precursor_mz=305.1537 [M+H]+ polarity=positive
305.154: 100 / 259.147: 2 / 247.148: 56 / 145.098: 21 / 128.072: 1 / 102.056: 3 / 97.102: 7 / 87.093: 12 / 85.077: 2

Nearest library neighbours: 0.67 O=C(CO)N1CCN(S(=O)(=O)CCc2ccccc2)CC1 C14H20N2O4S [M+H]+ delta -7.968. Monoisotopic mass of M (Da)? 304.1457. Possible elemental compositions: C14H20N6S (-1.9 ppm), C13H24N2O4S (+2.5 ppm), C13H24F4OS (-6.5 ppm); 29 CHNOPSFCl formulas within 10 ppm. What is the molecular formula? C13H24N2O4S. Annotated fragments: 247.148 C11H23N2O2S+; 145.098 C6H13N2O2+; 102.056 C4H8NO2+; 97.102 C7H13+; 87.093 C4H11N2+. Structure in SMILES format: O=C(CO)N1CCN(S(=O)(=O)CC2CCCCC2)CC1. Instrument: Bruker timsTOF Pro 2. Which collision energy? 20/40/60 eV combined. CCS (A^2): 171.9.
